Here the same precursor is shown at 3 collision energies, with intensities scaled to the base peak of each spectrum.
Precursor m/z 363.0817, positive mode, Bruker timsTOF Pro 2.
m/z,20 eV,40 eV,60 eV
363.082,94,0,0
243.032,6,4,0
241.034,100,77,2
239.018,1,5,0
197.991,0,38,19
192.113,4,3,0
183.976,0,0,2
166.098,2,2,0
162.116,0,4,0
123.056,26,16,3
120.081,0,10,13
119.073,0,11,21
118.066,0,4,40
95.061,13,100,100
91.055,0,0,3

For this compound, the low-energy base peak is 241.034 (C10H14BrN2+) and the high-energy base peak is 95.061 (C5H7N2+).
Question: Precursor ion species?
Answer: [M+H]+
Question: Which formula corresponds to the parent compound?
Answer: C16H19BrN4O
Question: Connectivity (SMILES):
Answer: c1cc(Br)cc(N2CCN(C(=O)Cc3cc(C)[nH]n3)CC2)c1
